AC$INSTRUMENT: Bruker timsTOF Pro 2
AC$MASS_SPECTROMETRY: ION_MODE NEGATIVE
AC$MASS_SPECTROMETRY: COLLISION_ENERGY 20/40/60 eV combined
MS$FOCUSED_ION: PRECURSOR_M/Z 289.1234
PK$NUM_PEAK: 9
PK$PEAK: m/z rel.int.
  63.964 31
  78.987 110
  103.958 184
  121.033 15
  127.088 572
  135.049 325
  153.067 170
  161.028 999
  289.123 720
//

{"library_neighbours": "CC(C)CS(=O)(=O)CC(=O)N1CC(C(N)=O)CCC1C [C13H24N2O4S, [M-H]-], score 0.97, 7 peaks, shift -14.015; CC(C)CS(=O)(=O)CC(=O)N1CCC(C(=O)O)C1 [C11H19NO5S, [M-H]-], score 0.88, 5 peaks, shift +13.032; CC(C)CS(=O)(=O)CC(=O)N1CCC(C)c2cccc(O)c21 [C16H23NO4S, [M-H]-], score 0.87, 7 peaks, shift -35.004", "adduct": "[M-H]-", "formula": "C12H22N2O4S", "smiles": "CC(C)CS(=O)(=O)CC(=O)N1CCCC(C(N)=O)C1"}
